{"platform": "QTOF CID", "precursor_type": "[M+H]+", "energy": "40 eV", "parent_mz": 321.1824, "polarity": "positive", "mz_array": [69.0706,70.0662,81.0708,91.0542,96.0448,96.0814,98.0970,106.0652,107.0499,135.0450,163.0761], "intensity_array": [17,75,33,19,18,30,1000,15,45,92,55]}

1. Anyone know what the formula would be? C17H24N2O4
2. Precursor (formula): C17H25N2O4+
3. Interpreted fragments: 163.0761 C10H11O2+; 135.0450 C8H7O2+; 107.0499 C7H7O+; 98.0970 C6H12N+; 70.0662 C4H8N+
4. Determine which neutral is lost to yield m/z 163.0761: C7H14N2O2
5. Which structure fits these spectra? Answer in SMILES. CCOC(=O)c1ccc(CNC(=O)N2CCCC(C)(O)C2)cc1
6. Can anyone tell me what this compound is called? ethyl 4-{[(3-hydroxy-3-methylpiperidine-1-carbonyl)amino]methyl}benzoate
